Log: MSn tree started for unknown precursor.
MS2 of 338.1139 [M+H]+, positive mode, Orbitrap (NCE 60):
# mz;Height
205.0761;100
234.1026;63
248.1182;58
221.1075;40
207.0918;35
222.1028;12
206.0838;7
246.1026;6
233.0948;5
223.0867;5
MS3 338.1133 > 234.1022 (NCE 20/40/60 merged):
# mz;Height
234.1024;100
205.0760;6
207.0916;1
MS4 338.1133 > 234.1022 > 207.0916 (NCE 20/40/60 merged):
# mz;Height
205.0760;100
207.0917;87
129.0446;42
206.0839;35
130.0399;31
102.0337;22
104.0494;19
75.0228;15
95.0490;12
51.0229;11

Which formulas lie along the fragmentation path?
C18H16N3O4+ -(C3H4O4)-> C15H12N3+ -(CHN)-> C14H11N2+
formula: C18H15N3O4
smiles: O=C(O)CC(Nc1nc(-c2ccccc2)nc2ccccc12)C(=O)O
